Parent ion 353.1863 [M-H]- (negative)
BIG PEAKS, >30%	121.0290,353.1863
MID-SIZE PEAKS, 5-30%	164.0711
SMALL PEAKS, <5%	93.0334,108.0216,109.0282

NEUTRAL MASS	354.1943
FORMULA	C21H26N2O3
FRAGMENTS	164.0711 C9H10NO2-; 121.0290 C7H5O2-; 93.0334 C6H5O-
SMILES	CC(C)(CNC(=O)N1CCOc2cc(O)ccc2C1)Cc1ccccc1
NAME	N-(2,2-dimethyl-3-phenylpropyl)-8-hydroxy-2,3,4,5-tetrahydro-1,4-benzoxazepine-4-carboxamide
INSTRUMENT	Bruker timsTOF Pro 2
COLLISION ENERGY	20/40/60 eV combined
CCS	209.3
